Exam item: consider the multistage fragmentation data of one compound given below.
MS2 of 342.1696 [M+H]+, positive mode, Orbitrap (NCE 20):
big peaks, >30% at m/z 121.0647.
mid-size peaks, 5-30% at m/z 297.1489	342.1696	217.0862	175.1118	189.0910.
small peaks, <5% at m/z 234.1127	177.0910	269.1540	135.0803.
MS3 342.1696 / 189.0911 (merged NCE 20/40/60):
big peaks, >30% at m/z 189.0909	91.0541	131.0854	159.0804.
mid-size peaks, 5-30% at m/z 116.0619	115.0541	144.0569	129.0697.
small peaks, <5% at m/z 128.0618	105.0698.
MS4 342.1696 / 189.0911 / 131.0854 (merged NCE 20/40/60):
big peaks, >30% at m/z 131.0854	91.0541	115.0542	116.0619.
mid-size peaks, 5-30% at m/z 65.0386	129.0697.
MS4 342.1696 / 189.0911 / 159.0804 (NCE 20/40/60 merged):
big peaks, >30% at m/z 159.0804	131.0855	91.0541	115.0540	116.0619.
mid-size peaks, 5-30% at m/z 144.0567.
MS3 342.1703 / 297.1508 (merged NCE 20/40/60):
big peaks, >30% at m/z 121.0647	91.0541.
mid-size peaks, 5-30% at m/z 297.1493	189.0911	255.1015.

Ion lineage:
C20H24NO4+, minus C8H11NO2 gives C12H13O2+, minus C2H2O2 gives C10H11+
C20H24NO4+, minus C8H11NO2 gives C12H13O2+, minus CH2O gives C11H11O+
C20H24NO4+, minus CH3NO gives C19H21O3+
Neutral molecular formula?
C20H23NO4
Please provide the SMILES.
COc1cccc(CNC(=O)COc2cccc3c2OC(C)(C)C3)c1
